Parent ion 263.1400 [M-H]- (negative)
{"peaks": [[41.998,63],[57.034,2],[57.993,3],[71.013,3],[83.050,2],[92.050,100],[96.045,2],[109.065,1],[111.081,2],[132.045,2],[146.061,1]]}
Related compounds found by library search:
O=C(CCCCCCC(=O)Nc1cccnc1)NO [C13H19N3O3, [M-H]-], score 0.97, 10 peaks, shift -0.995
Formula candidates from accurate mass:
C14H20N2O3 (-0.4 ppm), C7H20N8OS (-3.0 ppm), C8H21N6O2P (+3.5 ppm); 6 CHNOPSFCl formulas within 5 ppm
Formula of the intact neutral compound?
C14H20N2O3
Molecule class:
Benzenoids > Benzene and substituted derivatives
Assign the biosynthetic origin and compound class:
Amino acids and Peptides > Small peptides > Dipeptides
Which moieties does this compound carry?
amide; benzene ring
Give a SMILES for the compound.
N(O)C(=O)CCCCCCC(=O)Nc1ccccc1
Name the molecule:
Vorinostat
In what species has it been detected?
Humicola fuscoatra
Instrument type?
Orbitrap ID-X
Energy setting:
60% (normalized)
